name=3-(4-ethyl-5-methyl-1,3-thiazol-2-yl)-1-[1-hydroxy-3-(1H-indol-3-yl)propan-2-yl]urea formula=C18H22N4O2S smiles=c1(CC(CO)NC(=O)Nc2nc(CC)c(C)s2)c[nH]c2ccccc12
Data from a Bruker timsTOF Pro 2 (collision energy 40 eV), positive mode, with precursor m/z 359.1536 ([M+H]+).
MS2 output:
# STRONG (> 30 %)
143.065 [C6H11N2S+] 169.044 [C7H9N2OS+] 130.066 [C9H8N+]
# MEDIUM (5–30 %)
128.041 [C5H8N2S+]
# WEAK (≤ 5 %)
132.082 [C9H10N+] 101.043 174.092 [C11H12NO+]
CCS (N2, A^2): 183.0
